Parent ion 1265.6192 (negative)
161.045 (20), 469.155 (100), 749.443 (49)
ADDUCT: [M+HCOO]-
FORMULA: C59H96O26
FRAGMENTS: 469.155 C18H29O14-, 161.045 C6H9O5-
NP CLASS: Terpenoids > Triterpenoids
SMILES: C=C(C)C1CCC2(C(=O)OC3OC(COC4OC(CO)C(OC5OC(C)C(O)C(O)C5O)C(O)C4O)C(O)C(O)C3O)CCC3(C)C(CCC4C5(C)CCC(OC6OCC(O)C(O)C6OC6OC(C)C(O)C(O)C6O)C(C)(CO)C5CCC43C)C12
NAME: Anemoside B4
MAIN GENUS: Pulsatilla
INSTRUMENT: Orbitrap ID-X
COLLISION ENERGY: merged NCE 15/20/60
